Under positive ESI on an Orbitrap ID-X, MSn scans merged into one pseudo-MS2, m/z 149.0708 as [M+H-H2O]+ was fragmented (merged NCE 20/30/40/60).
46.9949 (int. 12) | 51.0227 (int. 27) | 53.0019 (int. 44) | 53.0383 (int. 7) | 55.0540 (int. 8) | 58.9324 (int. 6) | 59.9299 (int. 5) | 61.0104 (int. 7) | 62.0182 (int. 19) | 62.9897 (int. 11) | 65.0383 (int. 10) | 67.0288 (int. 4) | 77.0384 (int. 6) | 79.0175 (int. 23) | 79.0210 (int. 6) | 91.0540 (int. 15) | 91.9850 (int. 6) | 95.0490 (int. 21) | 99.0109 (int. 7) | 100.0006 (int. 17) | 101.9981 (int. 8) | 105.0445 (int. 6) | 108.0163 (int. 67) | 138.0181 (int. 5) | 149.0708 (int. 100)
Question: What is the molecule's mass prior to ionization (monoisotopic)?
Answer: 166.0742
Question: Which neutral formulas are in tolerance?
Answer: C8H10N2O2 (-0.8 ppm)
Question: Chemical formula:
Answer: C8H10N2O2
Question: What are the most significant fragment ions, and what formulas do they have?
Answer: 105.0445 C6H5N2+; 67.0288 C3H3N2+; 55.0540 C4H7+; 53.0383 C4H5+
Question: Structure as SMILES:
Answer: O=C(O)c1cc2n(n1)CCCC2
Question: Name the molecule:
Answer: 4,5,6,7-Tetrahydropyrazolo[1,5-a]pyridine-2-carboxylic acid
